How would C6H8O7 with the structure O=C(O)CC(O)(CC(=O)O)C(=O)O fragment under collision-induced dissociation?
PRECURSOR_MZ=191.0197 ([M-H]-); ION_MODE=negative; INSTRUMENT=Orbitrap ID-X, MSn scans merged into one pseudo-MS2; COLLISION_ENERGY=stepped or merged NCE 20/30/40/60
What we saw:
<mz_array>41.003 67.019 85.029 87.008 111.008 129.019 191.019</mz_array>
<intensity_array>9 52 28 43 100 8 16</intensity_array>
<annotation>"C2HO-" "C4H3O-" "C4H5O2-" "C3H3O3-" "C5H3O3-" "C5H5O4-" "C6H7O7-"</annotation>
